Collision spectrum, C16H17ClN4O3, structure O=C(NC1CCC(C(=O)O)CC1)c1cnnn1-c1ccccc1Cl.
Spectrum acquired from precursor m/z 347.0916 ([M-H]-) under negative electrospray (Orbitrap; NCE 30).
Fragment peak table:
87.045 | 8 = C4H7O2-
124.076 | 15 = C7H10NO-
131.061 | 46
145.040 | 4
150.011 | 100
157.040 | 12 = C9H5N2O-
168.066 | 75 = C8H10NO3-
185.047 | 9 = C9H5N4O-
239.119 | 10
311.114 | 9 = C16H15N4O3-
